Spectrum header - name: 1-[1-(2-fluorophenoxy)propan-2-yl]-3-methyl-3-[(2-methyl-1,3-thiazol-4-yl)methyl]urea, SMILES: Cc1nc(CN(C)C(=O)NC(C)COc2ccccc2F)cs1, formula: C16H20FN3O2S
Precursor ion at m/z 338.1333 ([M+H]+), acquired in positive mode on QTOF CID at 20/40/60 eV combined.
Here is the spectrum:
70.995, 18; 112.022, 100 [C5H6NS+]; 143.064, 93
CCS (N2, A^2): 175.1
